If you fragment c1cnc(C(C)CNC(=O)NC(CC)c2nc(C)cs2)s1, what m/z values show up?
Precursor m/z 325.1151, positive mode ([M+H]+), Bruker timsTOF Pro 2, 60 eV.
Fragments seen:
strong (>30%): 112.0218 [C5H6NS+] 126.0378 [C6H8NS+] 140.0534 [C7H10NS+]
medium (5-30%): 68.0493 [C4H6N+] 72.0031 73.0106 95.0294 98.0062 [C4H4NS+] 99.0135 [C4H5NS+] 100.0220 [C4H6NS+] 114.0375 [C5H8NS+] 142.0490
weak (<5%): 85.0109 86.0059 [C3H4NS+] 97.0110 [C5H5S+] 107.0732 114.0181 128.0327 169.0440 [C7H9N2OS+]
CCS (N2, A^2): 173.4
